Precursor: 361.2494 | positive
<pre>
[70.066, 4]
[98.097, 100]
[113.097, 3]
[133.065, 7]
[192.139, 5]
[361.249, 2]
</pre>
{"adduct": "[M+H]+", "candidate_formulas": "C21H32N2O3 (+2.3 ppm), C20H37ClO3 (-2.8 ppm), C18H33F5O (-8.4 ppm), C26H32O (-8.9 ppm); 21 CHNOPSFCl formulas within 10 ppm", "formula": "C21H32N2O3", "fragments": "192.139 C12H18NO+, 133.065 C9H9O+, 113.097 C7H13O+, 98.097 C6H12N+, 70.066 C4H8N+", "smiles": "CC(C)C1CCOC1C(=O)NCc1ccc(OCCN2CCCC2)cc1", "instrument": "Bruker timsTOF Pro 2", "collision_energy": "40 eV", "ccs": "184.1"}
